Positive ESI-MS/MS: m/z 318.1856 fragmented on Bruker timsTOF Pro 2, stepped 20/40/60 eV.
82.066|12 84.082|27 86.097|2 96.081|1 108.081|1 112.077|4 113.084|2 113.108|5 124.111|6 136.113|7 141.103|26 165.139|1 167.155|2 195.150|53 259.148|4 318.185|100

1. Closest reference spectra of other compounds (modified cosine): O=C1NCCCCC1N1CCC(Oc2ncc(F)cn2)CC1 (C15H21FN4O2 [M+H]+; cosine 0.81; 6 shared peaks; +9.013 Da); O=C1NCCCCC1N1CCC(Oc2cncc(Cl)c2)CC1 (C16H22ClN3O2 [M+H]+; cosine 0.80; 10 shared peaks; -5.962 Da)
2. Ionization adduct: [M+H]+
3. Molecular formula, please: C14H27N3O3S
4. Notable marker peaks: 84.082 = tetrahydropyridinium (piperidine type)
5. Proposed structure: CCS(=O)(=O)N(C)C1CCN(C2CCCN(C)C2=O)CC1
